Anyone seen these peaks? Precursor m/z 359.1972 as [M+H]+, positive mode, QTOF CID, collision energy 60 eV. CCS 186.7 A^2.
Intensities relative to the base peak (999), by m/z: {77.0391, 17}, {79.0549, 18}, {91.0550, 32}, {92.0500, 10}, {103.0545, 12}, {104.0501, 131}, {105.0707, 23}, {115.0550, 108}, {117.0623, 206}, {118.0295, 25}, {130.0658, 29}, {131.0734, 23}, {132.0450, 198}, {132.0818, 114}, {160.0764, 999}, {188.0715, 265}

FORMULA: C20H26N2O4
SMILES: CC1CN(C(=O)c2cccc(N3CCCC3=O)c2)CC2(CCOCC2)O1
